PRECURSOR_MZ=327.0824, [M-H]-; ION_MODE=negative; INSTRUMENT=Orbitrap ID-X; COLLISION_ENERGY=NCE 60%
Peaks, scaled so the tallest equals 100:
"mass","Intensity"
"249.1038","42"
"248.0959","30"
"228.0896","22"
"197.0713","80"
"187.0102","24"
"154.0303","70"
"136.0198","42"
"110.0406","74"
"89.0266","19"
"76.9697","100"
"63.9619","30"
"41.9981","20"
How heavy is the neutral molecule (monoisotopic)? 328.0893. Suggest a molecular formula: C14H17FN2O4S. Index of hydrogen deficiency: 7. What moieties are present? amide, aniline nitrogen, sulfonamide, benzene ring, morpholine, aryl fluoride. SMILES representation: CS(=O)(=O)Nc1cc(C(=O)N2CCOCC23CC3)ccc1F. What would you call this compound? N-(2-fluoro-5-{7-oxa-4-azaspiro[2.5]octane-4-carbonyl}phenyl)methanesulfonamide.
